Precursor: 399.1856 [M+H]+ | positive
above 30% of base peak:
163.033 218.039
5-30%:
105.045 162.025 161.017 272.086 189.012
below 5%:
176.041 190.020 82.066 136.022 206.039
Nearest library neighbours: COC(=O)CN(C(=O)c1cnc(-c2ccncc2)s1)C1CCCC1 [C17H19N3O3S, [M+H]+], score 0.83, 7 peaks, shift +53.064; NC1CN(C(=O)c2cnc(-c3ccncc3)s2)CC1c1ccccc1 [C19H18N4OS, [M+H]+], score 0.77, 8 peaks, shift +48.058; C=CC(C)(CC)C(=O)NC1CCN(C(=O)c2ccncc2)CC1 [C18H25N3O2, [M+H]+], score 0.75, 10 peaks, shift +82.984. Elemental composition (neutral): C21H26N4O2S. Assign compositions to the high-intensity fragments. 272.086 C14H14N3OS+, 218.039 C10H8N3OS+, 189.012 C9H5N2OS+, 176.041 C9H8N2S+, 163.033 C8H7N2S+, 162.025 C8H6N2S+, 161.017 C8H5N2S+, 105.045 C6H5N2+. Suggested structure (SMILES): O=C(CC1CCCC1)NC1CCN(C(=O)c2cnc(-c3ccncc3)s2)CC1. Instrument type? Bruker timsTOF Pro 2. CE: 60 eV. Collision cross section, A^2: 218.7.
